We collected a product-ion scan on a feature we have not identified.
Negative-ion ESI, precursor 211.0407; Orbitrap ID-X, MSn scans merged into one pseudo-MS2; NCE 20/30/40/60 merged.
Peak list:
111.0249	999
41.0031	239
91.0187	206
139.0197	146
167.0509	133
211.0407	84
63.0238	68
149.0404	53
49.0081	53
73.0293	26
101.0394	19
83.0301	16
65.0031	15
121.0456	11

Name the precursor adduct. [M-H]-
Formula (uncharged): C10H9FO4
Q: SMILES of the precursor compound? C1(O)CC(C(=O)O)Oc2ccc(F)cc21
